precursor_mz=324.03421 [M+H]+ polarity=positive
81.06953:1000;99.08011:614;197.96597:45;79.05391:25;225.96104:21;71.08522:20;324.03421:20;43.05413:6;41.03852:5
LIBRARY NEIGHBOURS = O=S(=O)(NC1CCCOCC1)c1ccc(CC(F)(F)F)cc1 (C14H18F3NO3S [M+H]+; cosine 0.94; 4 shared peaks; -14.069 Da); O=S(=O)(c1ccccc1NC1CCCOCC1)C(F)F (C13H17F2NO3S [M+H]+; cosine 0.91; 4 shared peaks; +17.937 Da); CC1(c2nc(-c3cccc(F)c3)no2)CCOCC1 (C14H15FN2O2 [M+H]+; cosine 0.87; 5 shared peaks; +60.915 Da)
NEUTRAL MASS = 323.0269
FORMULA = C13H14BrN3O2
RDBE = 8
SMILES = CC1(C)CCC(c2nc(-c3ccc(Br)cn3)no2)O1
INSTRUMENT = Orbitrap ID-X
COLLISION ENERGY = NCE 30%
